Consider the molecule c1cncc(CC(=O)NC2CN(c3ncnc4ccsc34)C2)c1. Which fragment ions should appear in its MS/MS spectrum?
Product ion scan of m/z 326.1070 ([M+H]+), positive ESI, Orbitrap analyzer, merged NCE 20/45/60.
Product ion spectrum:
+++ (> 30 %):
326.107 [C16H16N5OS+] 190.043 [C9H8N3S+]
++ (5–30 %):
233.049 [C10H9N4OS+] 164.028 [C7H6N3S+] 56.049 [C3H6N+] 92.049 [C6H6N+] 135.001 [C6H3N2S+] 120.044 [C7H6NO+]
